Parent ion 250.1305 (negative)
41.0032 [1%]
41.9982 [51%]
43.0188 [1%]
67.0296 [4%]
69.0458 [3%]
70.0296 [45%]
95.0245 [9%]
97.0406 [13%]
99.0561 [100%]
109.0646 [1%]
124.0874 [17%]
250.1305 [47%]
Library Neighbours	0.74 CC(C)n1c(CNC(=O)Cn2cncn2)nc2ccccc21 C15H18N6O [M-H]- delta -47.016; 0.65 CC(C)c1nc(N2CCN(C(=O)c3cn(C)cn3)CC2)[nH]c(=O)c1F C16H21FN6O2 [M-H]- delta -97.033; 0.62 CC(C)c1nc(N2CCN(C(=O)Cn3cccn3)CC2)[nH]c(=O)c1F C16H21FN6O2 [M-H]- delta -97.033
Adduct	[M-H]-
Formula	C11H17N5O2
Precursor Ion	C11H16N5O2-
Fragments	124.0874 C6H10N3-, 99.0561 C4H7N2O-, 97.0406 C4H5N2O-, 95.0245 C4H3N2O-, 70.0296 C3H4NO-, 67.0296 C3H3N2-, 41.9982 CNO-
Rdbe	6
Smiles	N(C(=O)N1CCNC(=O)C1)c1cn(C)nc1CC
Instrument	Orbitrap ID-X, MSn scans merged into one pseudo-MS2
Collision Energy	NCE 20/30/40/60 merged
